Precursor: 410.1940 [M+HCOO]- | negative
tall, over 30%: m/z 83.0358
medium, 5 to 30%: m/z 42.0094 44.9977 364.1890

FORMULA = C19H23N7O
PRECURSOR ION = C20H24N7O3-
FRAGMENTS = 364.1890 C19H22N7O-, 83.0358 C2H3N4-
SMILES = n1nnc(C)n1C(Cc1ccccc1)C(=O)NCc1cccc(N(C)C)n1
INSTRUMENT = Orbitrap ID-X, MSn scans merged into one pseudo-MS2
COLLISION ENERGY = merged NCE 15/20/40/60
